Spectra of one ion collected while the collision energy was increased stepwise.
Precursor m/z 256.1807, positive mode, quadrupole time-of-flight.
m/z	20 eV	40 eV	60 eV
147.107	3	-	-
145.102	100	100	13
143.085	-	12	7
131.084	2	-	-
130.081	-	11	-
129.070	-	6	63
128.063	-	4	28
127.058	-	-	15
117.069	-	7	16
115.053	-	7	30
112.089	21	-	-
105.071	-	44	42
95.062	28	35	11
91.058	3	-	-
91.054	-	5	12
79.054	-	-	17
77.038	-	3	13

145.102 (C11H13+) rules the low-energy spectrum, and 129.070 (C10H9+) rules the high-energy one.
adduct	[M+H]+
formula	C16H21N3
smiles	Cc1ccc2c(c1)C(NCc1n[nH]cc1C)CCC2
